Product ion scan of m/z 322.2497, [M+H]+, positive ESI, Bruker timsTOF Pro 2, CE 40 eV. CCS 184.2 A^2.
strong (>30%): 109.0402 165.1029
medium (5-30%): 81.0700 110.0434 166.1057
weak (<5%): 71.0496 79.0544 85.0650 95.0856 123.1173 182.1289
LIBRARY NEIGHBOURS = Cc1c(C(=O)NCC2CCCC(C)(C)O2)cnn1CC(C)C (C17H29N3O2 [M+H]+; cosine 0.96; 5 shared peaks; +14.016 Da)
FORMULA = C18H31N3O2
RDBE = 5
NAME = 1-(butan-2-yl)-5-methyl-N-{[2-(propan-2-yl)oxan-3-yl]methyl}-1H-pyrazole-3-carboxamide
SMILES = CC(CC)n1nc(C(=O)NCC2CCCOC2C(C)C)cc1C
